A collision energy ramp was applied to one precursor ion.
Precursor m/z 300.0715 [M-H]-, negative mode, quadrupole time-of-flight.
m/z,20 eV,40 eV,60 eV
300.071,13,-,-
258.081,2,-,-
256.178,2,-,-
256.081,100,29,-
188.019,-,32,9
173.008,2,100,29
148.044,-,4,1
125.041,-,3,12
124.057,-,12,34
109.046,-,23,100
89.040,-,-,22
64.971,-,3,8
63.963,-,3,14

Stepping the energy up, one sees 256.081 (C12H15FNO2S-) lose its lead to 109.046 (C7H6F-).
{"fragments": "256.081 C12H15FNO2S-, 188.019 C7H7FNO2S-, 173.008 C7H6FO2S-, 109.046 C7H6F-, 89.040 C7H5-, 63.963 O2S-", "formula": "C13H16FNO4S", "smiles": "Cc1cc(F)cc(S(=O)(=O)N2CCCC(C(=O)O)C2)c1"}
